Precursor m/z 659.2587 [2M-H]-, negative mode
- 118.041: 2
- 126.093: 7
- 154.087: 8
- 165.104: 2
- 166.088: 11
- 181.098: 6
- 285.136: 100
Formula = C16H18N4O4
Fragments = 285.136 C15H17N4O2-; 166.088 C9H12NO2-; 154.087 C8H12NO2-
Smiles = O=C(O)C(C(=O)NCc1nc(-c2ccncc2)no1)C1CCCC1
Instrument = Bruker timsTOF Pro 2
Collision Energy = 40 eV
Ccs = 251.8
